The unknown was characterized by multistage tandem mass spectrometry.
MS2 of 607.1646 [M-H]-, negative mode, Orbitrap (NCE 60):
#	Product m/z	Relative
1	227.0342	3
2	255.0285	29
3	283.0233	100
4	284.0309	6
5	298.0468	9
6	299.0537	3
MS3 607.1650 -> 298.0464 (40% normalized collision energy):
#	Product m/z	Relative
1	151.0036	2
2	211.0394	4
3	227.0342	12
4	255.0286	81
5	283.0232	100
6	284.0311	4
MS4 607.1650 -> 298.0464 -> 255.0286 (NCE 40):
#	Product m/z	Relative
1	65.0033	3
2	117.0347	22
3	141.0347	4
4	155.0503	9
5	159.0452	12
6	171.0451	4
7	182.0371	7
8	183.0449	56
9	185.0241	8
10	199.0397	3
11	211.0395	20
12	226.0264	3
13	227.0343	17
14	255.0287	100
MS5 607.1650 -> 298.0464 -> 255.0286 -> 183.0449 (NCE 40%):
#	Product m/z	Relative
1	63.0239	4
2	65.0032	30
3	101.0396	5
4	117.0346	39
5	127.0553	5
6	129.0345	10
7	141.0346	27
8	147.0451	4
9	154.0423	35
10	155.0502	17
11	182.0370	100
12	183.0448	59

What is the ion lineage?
C28H31O15- -(C12H21O9)-> C16H10O6- -(C2H3O)-> C14H7O5-
1. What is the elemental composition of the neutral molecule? C28H32O15
2. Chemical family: Flavonoids / Flavonoid glycosides
3. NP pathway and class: Shikimates and Phenylpropanoids; Flavonoids; Flavonols
4. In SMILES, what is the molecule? C(O)C1OC(Oc2c(-c3ccc(OC)cc3)oc3cc(OC4OC(C)C(O)C(O)C4O)cc(O)c3c2=O)C(O)C(O)C1O
